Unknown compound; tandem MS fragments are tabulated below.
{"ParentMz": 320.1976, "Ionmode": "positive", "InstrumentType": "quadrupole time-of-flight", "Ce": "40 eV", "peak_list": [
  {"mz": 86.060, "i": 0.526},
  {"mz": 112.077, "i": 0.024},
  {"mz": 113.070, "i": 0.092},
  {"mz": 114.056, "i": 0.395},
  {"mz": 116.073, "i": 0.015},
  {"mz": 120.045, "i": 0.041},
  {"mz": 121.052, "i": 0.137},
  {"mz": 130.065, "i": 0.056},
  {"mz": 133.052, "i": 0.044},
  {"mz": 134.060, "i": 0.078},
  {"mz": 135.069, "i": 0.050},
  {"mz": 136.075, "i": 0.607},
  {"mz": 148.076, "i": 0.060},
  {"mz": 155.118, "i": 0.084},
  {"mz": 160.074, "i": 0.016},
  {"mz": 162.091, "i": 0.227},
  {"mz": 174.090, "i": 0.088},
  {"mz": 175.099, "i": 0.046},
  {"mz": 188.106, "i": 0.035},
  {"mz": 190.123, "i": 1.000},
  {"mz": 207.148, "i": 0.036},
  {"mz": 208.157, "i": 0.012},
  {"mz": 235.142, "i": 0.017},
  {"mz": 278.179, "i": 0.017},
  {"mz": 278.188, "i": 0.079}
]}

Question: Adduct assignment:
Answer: [M+H]+
Question: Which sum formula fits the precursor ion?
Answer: C17H26N3O3+
Question: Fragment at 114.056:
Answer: C5H8NO2+
Question: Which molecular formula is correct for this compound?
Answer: C17H25N3O3
Question: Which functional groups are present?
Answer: amide; methoxy; aniline nitrogen; benzene ring; piperidine
Question: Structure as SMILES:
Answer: COc1ccccc1N1CCC(NC(=O)CN(C)C(C)=O)CC1
